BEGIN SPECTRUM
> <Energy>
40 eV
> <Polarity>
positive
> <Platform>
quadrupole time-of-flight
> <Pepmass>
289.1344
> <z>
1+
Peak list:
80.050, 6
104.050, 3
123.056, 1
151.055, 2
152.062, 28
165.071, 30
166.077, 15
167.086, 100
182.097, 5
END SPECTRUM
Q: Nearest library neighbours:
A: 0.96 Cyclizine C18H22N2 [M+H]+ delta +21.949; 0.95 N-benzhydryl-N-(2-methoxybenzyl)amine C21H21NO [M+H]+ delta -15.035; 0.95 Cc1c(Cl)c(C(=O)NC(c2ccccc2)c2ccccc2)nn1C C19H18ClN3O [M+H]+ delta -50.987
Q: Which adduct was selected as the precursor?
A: [M+H]+
Q: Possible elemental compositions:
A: C19H16N2O (+3.0 ppm), C9H14F2N8O (+4.4 ppm), C14H22FO3P (-6.7 ppm), C16H20N2OS (-8.7 ppm), C8H22ClFN6S (-9.7 ppm); 27 CHNOPSFCl formulas within 10 ppm
Q: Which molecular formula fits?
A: C19H16N2O
Q: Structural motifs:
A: amide, benzene ring, pyridine
Q: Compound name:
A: N-(diphenylmethyl)pyridine-4-carboxamide
Q: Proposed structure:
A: O=C(NC(c1ccccc1)c1ccccc1)c1ccncc1
